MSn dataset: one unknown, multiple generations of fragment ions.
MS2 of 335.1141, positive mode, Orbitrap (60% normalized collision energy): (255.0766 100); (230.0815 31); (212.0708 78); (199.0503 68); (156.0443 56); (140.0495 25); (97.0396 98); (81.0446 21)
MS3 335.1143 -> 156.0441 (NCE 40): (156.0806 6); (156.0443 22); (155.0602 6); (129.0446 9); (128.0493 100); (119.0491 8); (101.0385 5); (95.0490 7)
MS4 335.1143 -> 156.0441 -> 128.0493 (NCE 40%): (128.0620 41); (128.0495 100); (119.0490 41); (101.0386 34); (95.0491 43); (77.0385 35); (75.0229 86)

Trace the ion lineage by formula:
C18H15N4O3+ -(C8H9N3O2)-> C10H6NO+ -(CO)-> C9H6N+
{"adduct": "[M+H]+", "formula": "C18H14N4O3", "smiles": "c12ccc(-c3cccc(NC(=O)c4cnccn4)n3)cc1OCCO2"}
